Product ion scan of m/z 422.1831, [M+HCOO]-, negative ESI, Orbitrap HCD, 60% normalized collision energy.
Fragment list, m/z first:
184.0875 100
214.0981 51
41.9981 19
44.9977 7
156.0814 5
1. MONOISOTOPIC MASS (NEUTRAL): 377.1852
2. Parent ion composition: C22H24N5O4-
3. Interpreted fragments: 214.0981 C12H12N3O-; 184.0875 C11H10N3-; 41.9981 CNO-
4. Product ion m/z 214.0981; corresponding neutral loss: C10H12N2O3
5. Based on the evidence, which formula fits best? C21H23N5O2
6. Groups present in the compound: urea; benzene ring; pyridine; pyrazole
7. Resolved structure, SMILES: Cc1cnccc1CCNC(=O)Nc1cccc(-c2n[nH]c3c2COCC3)c1
